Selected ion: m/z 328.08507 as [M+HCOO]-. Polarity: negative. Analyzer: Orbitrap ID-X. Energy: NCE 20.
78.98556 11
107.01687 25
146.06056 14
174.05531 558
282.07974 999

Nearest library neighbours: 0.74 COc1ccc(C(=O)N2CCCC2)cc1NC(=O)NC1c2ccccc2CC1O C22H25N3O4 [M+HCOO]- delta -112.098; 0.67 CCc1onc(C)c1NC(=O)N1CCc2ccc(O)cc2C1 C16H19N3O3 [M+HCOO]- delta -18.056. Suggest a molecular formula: C13H17NO4S. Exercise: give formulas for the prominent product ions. 282.07974 C13H16NO4S-, 174.05531 C10H8NO2-. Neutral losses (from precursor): CH2O2 (formic acid from the adduct) to 282.07974. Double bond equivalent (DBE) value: 6. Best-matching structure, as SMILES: C1c2ccccc2C(NC(=O)C(C)S(C)(=O)=O)C1O.
